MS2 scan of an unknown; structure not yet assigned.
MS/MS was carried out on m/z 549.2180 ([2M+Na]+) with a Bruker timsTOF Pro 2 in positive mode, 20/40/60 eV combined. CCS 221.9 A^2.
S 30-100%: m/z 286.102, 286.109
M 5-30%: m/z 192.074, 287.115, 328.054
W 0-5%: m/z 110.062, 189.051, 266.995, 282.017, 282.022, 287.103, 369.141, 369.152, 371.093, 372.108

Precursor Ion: C28H34N2NaO8+
Formula: C14H17NO4
Groups: carboxylic acid, amide, benzene ring, pyrrolidine
Smiles: CC(Oc1ccccc1)C(=O)N1CCCC1C(=O)O
